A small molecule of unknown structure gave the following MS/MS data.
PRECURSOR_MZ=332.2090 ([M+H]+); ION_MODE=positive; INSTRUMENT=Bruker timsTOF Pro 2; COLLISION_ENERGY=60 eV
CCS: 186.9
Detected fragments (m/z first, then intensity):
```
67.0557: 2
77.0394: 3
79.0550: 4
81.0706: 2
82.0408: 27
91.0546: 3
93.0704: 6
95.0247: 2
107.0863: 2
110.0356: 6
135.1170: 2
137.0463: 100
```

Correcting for [M+H]+, the parent compound comes out at 332.2090 - 1.0073 = 331.2017 Da.
With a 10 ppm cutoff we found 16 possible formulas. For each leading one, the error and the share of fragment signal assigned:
C15H30N3O3P -2.3 ppm, 100%
C17H25N5O2 +2.7 ppm, 100%
C12H26ClN9 +5.3 ppm, 100%
C16H29NO6 +6.8 ppm, 95%
C12H23F2N9 -8.2 ppm, 95%
Fragment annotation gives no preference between C17H25N5O2 and C12H26ClN9; C17H25N5O2 is the formula (+2.7 ppm, RDBE 8).
Peak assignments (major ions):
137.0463 C5H5N4O+, loss of C12H21NO
93.0704 C7H9+, loss of C10H17N5O2
79.0550 C6H7+, loss of C11H19N5O2
77.0394 C6H5+, loss of C11H21N5O2
Give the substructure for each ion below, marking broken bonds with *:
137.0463 *c1nnc2c(=O)[nH]ccn12
Formula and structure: C17H25N5O2; CC(NC(=O)CCCC1CCCCC1)c1nnc2c(=O)[nH]ccn12
Stereo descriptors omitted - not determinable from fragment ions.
